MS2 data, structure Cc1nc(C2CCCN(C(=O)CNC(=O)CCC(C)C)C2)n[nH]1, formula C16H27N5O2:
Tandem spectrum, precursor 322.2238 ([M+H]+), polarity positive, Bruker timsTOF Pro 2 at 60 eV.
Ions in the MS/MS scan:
x <- c(138.103, 167.130, 165.114, 136.087, 96.056, 110.072, 98.072, 97.063, 150.103, 81.070, 207.124, 97.076)
intensity <- c(100, 37, 19, 16, 16, 12, 9, 8, 7, 6, 2, 2)
ann <- c("C7H12N3+", "C8H15N4+", "C8H13N4+", "C7H10N3+", "C4H6N3+", "C5H8N3+", "C4H8N3+", "C6H9O+", "C8H12N3+", "C6H9+", "C10H15N4O+", "C5H9N2+")
CCS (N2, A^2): 177.7
